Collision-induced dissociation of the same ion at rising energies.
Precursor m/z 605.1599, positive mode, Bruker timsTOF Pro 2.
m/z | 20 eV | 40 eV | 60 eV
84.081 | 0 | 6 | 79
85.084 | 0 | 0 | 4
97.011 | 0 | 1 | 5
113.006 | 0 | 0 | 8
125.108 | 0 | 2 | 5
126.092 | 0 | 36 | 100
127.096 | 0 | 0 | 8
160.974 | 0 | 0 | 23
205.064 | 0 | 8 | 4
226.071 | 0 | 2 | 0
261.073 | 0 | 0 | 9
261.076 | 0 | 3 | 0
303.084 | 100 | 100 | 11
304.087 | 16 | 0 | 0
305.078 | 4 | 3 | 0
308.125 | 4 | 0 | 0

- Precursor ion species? [2M+H]+
- Top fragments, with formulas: 160.974 C5H5O2S2+, 126.092 C7H12NO+, 84.081 C5H10N+
- Give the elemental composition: C12H18N2O3S2
- Structure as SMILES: CC(=O)N1CCC(NS(=O)(=O)c2ccc(C)s2)CC1
- Name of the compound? N-(1-acetylpiperidin-4-yl)-5-methylthiophene-2-sulfonamide
